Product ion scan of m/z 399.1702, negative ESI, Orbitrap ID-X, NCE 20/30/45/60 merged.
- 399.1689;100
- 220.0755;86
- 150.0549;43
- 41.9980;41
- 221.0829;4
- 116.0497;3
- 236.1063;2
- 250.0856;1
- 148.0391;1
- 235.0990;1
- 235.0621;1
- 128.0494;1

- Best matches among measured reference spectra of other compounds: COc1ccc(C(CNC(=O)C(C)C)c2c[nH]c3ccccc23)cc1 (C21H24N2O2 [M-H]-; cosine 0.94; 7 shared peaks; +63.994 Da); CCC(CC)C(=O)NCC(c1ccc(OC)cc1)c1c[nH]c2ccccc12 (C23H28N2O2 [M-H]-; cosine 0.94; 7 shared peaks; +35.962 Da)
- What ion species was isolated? [M-H]-
- Which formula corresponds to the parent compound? C25H24N2O3
- Candidate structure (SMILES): COc1ccc(C(CNC(=O)c2cccc(OC)c2)c2c[nH]c3ccccc23)cc1
- Which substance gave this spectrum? N-[2-(1H-indol-3-yl)-2-(4-methoxyphenyl)ethyl]-3-methoxybenzamide
